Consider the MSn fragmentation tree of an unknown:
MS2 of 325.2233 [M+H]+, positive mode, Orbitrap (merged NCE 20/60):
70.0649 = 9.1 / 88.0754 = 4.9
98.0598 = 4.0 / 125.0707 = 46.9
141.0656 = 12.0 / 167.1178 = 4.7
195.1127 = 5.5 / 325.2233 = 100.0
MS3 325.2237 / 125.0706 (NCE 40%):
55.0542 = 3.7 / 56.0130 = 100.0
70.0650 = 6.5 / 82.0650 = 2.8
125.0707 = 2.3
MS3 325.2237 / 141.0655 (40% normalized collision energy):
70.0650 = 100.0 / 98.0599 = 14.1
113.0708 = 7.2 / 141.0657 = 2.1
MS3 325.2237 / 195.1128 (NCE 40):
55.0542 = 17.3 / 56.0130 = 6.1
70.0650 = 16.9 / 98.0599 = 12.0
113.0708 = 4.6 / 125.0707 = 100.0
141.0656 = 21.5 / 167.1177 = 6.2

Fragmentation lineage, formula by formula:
C16H29N4O3+, minus C10H20N2O2 gives C6H9N2O+
C16H29N4O3+, minus C10H20N2O gives C6H9N2O2+
C16H29N4O3+, minus C6H14N2O gives C10H15N2O2+
Formula: C16H28N4O3
Smiles: O=C1C2CCCN2C(=O)N1CCCCN1CCN(CCO)CC1
